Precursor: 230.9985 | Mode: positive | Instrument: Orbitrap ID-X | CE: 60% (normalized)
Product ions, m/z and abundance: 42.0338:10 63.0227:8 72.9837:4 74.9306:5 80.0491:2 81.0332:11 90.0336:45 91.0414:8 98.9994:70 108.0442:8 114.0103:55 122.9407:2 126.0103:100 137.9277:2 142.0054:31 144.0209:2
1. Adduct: [M+H]+
2. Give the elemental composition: C8H7ClN2O2S
3. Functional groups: aniline nitrogen, sulfonamide, benzene ring, aryl chloride
4. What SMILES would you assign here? CC1=NS(=O)(=O)c2cc(Cl)ccc2N1
5. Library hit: diazoxide
